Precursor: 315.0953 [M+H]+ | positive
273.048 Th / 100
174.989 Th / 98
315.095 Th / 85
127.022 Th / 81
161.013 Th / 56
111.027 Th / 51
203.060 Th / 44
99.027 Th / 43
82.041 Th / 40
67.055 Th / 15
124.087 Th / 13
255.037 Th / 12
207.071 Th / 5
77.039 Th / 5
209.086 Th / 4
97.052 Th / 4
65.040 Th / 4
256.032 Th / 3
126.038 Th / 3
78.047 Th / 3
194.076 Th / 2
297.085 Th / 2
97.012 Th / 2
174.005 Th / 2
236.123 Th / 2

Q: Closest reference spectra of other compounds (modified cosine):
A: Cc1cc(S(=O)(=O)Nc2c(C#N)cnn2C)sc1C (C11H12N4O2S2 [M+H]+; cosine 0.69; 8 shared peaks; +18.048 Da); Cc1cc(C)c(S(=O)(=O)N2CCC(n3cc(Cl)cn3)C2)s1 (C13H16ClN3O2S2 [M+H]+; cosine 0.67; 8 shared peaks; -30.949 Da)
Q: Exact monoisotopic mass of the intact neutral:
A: 314.0871
Q: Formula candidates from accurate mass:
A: C9H19FN4O3S2 (-0.8 ppm), C12H18N4O2S2 (+2.9 ppm), C10H17F6O2P (+3.1 ppm), C9H17ClF2N6S (-3.7 ppm); 65 CHNOPSFCl formulas within 10 ppm
Q: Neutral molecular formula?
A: C12H18N4O2S2
Q: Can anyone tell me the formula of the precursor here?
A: C12H19N4O2S2+
Q: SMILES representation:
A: Cc1cc(S(=O)(=O)NCc2ncnn2C(C)C)sc1C
Q: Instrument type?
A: Bruker timsTOF Pro 2
Q: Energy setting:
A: 20/40/60 eV combined
Q: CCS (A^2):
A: 174.3
